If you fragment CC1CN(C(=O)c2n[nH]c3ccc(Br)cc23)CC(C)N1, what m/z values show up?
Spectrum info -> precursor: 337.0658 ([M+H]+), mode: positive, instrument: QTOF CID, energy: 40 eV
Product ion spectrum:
#m/z, int, annotation
98.0976, 3, C6H12N+
115.1235, 3, C6H15N2+
116.0378, 3, C7H4N2+
143.0487, 4, 
166.9495, 2, 
167.9458, 4, 
194.9555, 5, C7H4BrN2+
221.9668, 45, C8H5BrN3+
222.9508, 100, C8H4BrN2O+
223.9586, 14, C8H5BrN2O+
280.0084, 11, C11H11BrN3O+
